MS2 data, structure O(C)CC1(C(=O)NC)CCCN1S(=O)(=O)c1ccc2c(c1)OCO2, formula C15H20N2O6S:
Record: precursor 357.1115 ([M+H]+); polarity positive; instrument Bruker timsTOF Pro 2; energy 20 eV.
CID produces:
{(98.061, 3) <C5H8NO+>,(114.092, 100) <C6H12NO+>,(123.092, 3) <C7H11N2+>,(184.991, 4) <C7H5O4S+>,(268.064, 5) <C12H14NO4S+>,(298.075, 23) <C13H16NO5S+>,(325.085, 7) <C14H17N2O5S+>,(357.111, 13) <C15H21N2O6S+>}
Ion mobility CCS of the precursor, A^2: 175.1
